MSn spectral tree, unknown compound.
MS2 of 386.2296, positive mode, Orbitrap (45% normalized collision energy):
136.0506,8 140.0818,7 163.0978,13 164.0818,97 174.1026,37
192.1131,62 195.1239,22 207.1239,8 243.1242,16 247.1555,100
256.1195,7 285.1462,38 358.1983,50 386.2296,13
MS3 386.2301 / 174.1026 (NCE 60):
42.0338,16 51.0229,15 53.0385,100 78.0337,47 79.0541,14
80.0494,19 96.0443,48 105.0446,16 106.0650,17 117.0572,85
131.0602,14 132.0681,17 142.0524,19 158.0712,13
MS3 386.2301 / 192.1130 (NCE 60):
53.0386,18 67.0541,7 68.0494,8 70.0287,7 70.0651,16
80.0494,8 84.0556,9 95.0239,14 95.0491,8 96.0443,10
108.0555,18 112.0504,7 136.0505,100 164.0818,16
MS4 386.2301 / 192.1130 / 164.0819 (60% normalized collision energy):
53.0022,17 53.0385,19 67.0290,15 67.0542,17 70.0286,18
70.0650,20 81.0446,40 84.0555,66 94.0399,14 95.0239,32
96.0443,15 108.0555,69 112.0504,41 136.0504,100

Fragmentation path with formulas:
C19H28N7O2+, minus C9H16N4O2 gives C10H12N3+
C19H28N7O2+, minus C9H14N4O gives C10H14N3O+, minus C2H4 gives C8H10N3O+
- Precursor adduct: [M+H]+
- Top-ranked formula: C19H27N7O2
- Resolved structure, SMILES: CCOc1ccnc(NC2CCN(c3nc(C(=O)N(C)C)nc(C)c3C)C2)n1
